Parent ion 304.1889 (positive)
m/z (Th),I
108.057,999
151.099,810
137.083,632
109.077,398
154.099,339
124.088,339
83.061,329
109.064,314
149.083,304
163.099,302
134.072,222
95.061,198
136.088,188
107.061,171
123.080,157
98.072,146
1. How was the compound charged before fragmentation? [M+H]+
2. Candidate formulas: C16H24F3NO (+2.1 ppm), C14H21N7O (+2.9 ppm), C14H29N3S2 (+4.4 ppm), C16H30ClNS (+9.5 ppm), C15H26FNO4 (-9.8 ppm); 16 CHNOPSFCl formulas within 10 ppm
3. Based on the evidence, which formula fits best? C14H21N7O
4. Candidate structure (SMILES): Cc1cc(N2CCOC(Cn3nc(C)nc3C)C2)nc(N)n1
5. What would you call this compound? 4-{2-[(3,5-dimethyl-1H-1,2,4-triazol-1-yl)methyl]morpholin-4-yl}-6-methylpyrimidin-2-amine
6. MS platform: Bruker timsTOF Pro 2
7. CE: 60 eV
8. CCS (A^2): 175.5
